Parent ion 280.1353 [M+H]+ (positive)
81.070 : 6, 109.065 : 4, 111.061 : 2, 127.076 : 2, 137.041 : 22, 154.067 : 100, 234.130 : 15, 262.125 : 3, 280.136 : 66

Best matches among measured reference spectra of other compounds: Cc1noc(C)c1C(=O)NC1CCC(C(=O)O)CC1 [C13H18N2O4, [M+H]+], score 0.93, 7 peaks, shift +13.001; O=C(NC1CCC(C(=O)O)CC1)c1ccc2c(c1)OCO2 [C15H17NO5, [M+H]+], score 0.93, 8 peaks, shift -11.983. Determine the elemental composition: C15H18FNO3. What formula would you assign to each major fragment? 234.130 C14H17FNO+, 154.067 C8H9FNO+, 137.041 C8H6FO+, 109.065 C7H9O+, 81.070 C6H9+. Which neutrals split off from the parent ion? CH2O2 (formic acid (or H2O + CO)) to 234.130. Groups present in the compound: carboxylic acid; amide; benzene ring; aryl fluoride. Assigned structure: Cc1ccc(C(=O)NC2CCC(C(=O)O)CC2)c(F)c1. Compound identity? 4-(2-fluoro-4-methylbenzamido)cyclohexane-1-carboxylic acid. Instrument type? Bruker timsTOF Pro 2. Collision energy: 20 eV. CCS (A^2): 167.0.
